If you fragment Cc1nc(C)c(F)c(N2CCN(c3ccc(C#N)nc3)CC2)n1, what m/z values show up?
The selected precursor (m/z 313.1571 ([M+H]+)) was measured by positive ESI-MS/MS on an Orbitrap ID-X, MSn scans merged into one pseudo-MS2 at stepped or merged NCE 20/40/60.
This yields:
s [over 30%]	313.1571 [C16H18FN6+]	168.0931 [C8H11FN3+]
m [5 to 30%]	148.0868 [C8H10N3+]	141.0821	127.0664 [C6H8FN2+]	125.0508 [C6H6FN2+]
w [up to 5%]	154.0774 [C7H9FN3+]	146.0712 [C8H8N3+]	100.0556	80.0493 [C5H6N+]	53.0385 [C4H5+]	42.0338 [C2H4N+]
